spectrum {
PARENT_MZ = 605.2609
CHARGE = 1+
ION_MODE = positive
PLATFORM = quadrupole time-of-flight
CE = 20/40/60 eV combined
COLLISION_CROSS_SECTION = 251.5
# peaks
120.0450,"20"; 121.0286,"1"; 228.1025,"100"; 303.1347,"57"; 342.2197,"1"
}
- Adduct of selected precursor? [2M+H]+
- What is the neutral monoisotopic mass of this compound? 302.1267
- What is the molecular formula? C16H18N2O4
- Precursor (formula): C32H37N4O8+
- Functional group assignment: carboxylic acid; amide; benzene ring
- What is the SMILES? O=C(O)CNC(=O)c1ccc(NC(=O)C2CC3(CC3)C2)cc1
